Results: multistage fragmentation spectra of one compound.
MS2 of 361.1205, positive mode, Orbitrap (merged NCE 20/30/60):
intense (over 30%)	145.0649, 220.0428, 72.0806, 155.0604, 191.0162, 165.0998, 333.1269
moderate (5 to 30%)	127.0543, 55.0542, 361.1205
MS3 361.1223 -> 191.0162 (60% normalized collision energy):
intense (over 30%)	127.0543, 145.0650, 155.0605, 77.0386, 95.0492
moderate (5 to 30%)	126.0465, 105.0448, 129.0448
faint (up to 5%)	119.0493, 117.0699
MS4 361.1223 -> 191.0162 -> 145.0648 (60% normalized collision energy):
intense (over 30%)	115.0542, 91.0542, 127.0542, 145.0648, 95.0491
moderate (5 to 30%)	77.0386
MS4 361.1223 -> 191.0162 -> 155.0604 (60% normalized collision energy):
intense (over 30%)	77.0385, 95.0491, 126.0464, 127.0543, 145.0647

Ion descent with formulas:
C18H21N2O4S+ -(C8H14N2O2)-> C10H7O2S+
Adduct: [M+H-H2O]+
Formula: C18H22N2O5S
Smiles: CC(C)(CNC(=O)CCNS(=O)(=O)c1ccc2ccccc2c1)C(=O)O
